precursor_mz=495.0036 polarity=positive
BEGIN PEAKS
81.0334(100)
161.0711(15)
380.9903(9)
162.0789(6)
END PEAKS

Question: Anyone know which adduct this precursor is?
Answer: [M+H]+
Question: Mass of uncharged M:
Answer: 493.9970
Question: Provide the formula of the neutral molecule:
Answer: C20H19BrN2O4S2
Question: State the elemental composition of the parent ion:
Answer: C20H20BrN2O4S2+
Question: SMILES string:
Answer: COc1ccc(C=NNS(=O)(=O)c2ccc(Br)cc2)cc1CSCc1ccco1
Question: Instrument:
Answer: Orbitrap ID-X
Question: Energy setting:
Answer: 20% (normalized)
